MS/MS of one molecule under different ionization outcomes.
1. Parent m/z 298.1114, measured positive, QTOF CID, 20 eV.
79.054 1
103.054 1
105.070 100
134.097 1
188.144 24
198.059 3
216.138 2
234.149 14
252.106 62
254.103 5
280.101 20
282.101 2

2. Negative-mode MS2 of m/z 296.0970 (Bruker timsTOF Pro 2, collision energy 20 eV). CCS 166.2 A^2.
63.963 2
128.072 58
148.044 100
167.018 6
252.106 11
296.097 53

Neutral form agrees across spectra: 297.1041 from 298.1114 as [M+H]+; 297.1043 from 296.0970 as [M-H]-.
FORMULA: C14H19NO4S
FRAGMENTS: from the [M-H]- precursor, 252.106 C13H18NO2S-, 167.018 C8H7O2S-, 148.044 C5H10NO2S-, 128.072 C6H10NO2-
SMILES: O=C(O)C1CCCN(S(=O)(=O)CCc2ccccc2)C1
